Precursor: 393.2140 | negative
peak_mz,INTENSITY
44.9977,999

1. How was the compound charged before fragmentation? [M+HCOO]-
2. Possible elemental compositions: C18H28N4O3 (-1.0 ppm), C12H29N8O2P (+2.0 ppm), C13H28F4N4O2 (+2.8 ppm), C17H32O7 (+2.9 ppm), C15H29FN4O4 (-4.3 ppm); 11 CHNOPSFCl formulas within 5 ppm
3. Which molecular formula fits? C18H28N4O3
4. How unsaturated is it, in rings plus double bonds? 7
5. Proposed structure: O=C(C(O)C1CCOCC1)N1CCC(c2nnc3n2CCCC3)CC1
6. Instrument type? Orbitrap ID-X
7. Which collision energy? NCE 60%
